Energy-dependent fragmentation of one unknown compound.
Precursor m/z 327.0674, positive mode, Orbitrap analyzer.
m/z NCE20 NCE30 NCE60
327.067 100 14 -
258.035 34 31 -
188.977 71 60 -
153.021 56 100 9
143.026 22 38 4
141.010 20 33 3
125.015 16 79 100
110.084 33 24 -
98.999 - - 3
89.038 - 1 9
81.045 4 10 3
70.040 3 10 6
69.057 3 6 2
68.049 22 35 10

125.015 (C7H6Cl+) becomes the base peak at high energy, while 327.067 (C13H16ClN4O2S+) holds that role at low energy.
Q: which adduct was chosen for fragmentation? [M+H]+. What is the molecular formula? C13H15ClN4O2S. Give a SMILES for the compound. Cc1ccc(Cl)cc1S(=O)(=O)N1CCC(n2ccnn2)C1.
